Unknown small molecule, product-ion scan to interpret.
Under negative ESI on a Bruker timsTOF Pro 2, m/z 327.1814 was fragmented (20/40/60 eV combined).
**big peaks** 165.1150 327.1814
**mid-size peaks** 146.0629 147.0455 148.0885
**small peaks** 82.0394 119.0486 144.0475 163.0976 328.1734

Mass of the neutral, [M-H]- basis: 327.1814 + 1.0073 = 328.1887 Da
Candidates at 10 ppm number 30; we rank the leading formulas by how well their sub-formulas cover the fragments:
C13H25ClN8 -1.2 ppm, 93%
C18H24N4O2 -3.8 ppm, 93%
C14H20N10 +4.4 ppm, 93%
On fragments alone C18H24N4O2 and C14H20N10 are a draw. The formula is C18H24N4O2 (-3.8 ppm, RDBE 9).
Fragments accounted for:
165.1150 C8H13N4-, loss of C10H10O2
148.0885 C8H10N3-, loss of C10H13NO2
147.0455 C9H7O2-, loss of C9H16N4
146.0629 C9H8NO-, loss of C9H15N3O
Which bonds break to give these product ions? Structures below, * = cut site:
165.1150 *N1CCCCC1c1n[nH]c(C)n1
148.0885 *CCCCC(*)c1n[nH]c(C)n1
147.0455 *Oc1ccccc1CCC(*)=O
ID: c1(CCC(=O)N2CCCCC2c2n[nH]c(C)n2)ccccc1OC  FORMULA: C18H24N4O2
